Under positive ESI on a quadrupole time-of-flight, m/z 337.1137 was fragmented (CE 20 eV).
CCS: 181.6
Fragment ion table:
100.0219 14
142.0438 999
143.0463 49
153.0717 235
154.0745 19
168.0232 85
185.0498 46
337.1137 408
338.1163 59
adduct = [M+H]+
neutral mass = 336.1056
formula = C15H17FN4O2S
smiles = COc1ccc(C(C)NC(=O)Nc2nnc(C3CC3)s2)cc1F
